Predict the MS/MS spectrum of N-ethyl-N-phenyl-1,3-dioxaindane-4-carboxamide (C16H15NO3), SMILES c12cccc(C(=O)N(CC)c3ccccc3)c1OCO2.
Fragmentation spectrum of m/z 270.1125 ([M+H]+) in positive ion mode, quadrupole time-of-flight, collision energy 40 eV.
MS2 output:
ABUNDANT, > 30 %: 149.0240 [C8H5O3+]. LESS ABUNDANT, 5–30 %: 121.0290 [C7H5O2+],120.0450 [C7H6NO+],65.0389 [C5H5+]. LOW ABUNDANCE, ≤ 5 %: 77.0389 [C6H5+],92.0499 [C6H6N+].
CCS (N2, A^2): 155.8
